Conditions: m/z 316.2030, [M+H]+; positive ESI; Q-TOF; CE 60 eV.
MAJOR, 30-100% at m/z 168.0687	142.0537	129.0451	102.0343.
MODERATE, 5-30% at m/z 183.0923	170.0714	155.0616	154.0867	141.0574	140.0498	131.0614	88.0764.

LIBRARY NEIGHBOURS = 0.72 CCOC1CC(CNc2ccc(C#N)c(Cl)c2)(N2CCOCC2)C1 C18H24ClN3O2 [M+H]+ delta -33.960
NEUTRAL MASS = 315.1947
FORMULA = C18H25N3O2
GROUPS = tertiary amine; aniline nitrogen; nitrile; benzene ring; morpholine
SMILES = CCOC1CC(CNc2ccc(C#N)cc2)(N2CCOCC2)C1
